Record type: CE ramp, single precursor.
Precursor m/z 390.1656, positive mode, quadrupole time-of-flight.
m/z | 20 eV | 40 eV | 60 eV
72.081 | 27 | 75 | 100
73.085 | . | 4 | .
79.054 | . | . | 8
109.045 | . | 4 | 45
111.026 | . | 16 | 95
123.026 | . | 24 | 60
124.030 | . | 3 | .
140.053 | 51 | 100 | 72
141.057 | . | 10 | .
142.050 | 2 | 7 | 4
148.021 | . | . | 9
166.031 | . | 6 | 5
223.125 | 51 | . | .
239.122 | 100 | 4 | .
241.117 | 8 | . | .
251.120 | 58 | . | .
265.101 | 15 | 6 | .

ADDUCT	[M+H]+
FORMULA	C20H24FN3O2S
SMILES	CCCC(NC(=O)NCc1ccc(F)cc1)C(=O)N1CCc2sccc2C1
